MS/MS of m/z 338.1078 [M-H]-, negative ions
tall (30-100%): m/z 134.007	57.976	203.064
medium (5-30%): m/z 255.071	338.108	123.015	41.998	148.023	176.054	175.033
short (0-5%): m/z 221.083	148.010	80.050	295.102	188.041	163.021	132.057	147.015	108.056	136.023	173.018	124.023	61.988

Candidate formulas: C8H21Cl2F2N7O (-0.6 ppm), C17H17N5OS (-0.9 ppm), C9H21N7O3S2 (+1.0 ppm), C13H23Cl2F4N (+2.1 ppm), C11H22ClF4N3S (-2.5 ppm); 31 CHNOPSFCl formulas within 5 ppm. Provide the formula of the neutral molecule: C17H17N5OS. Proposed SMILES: c1ccc2nc(CN(C(=O)Nc3cnc(C)nc3)C3CC3)sc2c1. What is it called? 3-[(1,3-benzothiazol-2-yl)methyl]-3-cyclopropyl-1-(2-methylpyrimidin-5-yl)urea. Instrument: Orbitrap ID-X, MSn scans merged into one pseudo-MS2. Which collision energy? merged NCE 20/30/40/60.
